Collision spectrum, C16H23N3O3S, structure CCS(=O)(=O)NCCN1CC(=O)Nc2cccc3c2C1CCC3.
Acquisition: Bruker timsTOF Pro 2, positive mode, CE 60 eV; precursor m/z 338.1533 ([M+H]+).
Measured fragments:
strong (>30%): 136.0432 131.0743 146.0972 130.0660
medium (5-30%): 158.0605 143.0730 129.0704 158.0968 117.0574 128.0627 106.0660 165.0693 90.0019 108.0116 186.0918 91.0547
Collision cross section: 174.2
